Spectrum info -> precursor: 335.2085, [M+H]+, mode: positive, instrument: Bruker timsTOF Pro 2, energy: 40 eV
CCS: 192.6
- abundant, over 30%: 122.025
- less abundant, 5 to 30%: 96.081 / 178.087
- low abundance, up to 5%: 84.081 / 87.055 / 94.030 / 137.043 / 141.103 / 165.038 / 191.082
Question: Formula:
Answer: C17H26N4O3
Question: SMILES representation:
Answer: CC(C)COc1ccc(C(=O)NC2CCN(CC(N)=O)CC2)cn1
